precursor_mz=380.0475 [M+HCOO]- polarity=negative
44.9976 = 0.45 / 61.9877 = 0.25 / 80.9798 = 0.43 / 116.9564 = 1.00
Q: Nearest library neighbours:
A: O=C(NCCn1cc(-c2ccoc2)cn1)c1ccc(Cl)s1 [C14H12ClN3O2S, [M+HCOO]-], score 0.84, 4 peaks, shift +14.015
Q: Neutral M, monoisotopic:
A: 335.0495
Q: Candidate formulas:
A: C15H14ClN3O2S (-0.7 ppm), C10H11F2N5O4S (-2.0 ppm), C10H17ClF2NO5P (-2.4 ppm), C11H15FN3O4PS (-3.6 ppm), C10H9ClF3N7O (-4.8 ppm); 46 CHNOPSFCl formulas within 5 ppm
Q: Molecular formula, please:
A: C15H14ClN3O2S
Q: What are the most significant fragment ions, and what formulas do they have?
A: 80.9798 C4HS-
Q: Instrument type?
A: Orbitrap ID-X
Q: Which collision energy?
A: NCE 60
